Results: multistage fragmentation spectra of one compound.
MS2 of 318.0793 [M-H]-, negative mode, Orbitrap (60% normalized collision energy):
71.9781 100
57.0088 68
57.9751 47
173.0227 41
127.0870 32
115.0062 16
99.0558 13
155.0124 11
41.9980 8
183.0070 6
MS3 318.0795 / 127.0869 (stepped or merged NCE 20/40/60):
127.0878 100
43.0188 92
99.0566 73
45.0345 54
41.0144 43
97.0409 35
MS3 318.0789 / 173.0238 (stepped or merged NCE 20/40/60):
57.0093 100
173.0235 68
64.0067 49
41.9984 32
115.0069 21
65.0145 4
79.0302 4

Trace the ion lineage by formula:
C11H17ClN5O2S-, minus C6H11NOS gives C5H6ClN4O-
formula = C11H18ClN5O2S
smiles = C(CCNC(=S)NNC(=O)c1nn(C)cc1Cl)OCC
name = 2-[(4-chloro-1-methyl-1H-pyrazol-3-yl)carbonyl]-N-(3-ethoxypropyl)hydrazinecarbothioamide
